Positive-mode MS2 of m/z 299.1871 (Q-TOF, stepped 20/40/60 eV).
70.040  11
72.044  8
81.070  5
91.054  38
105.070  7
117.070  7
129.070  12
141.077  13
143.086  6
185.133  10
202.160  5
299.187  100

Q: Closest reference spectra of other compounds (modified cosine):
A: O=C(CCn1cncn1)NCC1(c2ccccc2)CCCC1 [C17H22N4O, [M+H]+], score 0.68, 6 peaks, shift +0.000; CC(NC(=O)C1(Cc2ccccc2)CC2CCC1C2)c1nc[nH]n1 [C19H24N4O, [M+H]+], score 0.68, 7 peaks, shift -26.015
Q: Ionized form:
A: [M+H]+
Q: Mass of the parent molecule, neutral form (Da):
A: 298.1794
Q: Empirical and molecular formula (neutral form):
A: C17H22N4O
Q: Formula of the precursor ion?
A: C17H23N4O+
Q: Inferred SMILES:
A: CC(C(=O)NC1(Cc2ccccc2)CCCC1)n1cncn1
Q: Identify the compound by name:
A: N-(1-benzylcyclopentyl)-2-(1H-1,2,4-triazol-1-yl)propanamide
